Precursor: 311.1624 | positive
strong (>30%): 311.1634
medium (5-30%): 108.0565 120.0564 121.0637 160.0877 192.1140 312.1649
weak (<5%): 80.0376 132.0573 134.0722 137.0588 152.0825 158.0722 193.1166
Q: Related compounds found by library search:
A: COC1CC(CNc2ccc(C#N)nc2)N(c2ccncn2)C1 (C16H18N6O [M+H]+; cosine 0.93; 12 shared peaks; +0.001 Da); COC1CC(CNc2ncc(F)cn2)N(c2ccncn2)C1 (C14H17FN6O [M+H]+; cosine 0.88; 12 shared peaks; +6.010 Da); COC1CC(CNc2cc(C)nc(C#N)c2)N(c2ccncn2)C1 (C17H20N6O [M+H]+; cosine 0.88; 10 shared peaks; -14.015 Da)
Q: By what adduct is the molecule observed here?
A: [M+H]+
Q: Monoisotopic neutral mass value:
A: 310.1542
Q: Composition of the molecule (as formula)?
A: C16H18N6O
Q: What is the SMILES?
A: COC1CC(CNc2cccnc2C#N)N(c2ccncn2)C1
Q: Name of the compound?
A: 3-({[(2R,4R)-4-methoxy-1-(pyrimidin-4-yl)pyrrolidin-2-yl]methyl}amino)pyridine-2-carbonitrile
Q: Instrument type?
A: Bruker timsTOF Pro 2
Q: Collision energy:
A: stepped 20/40/60 eV
Q: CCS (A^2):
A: 169.2
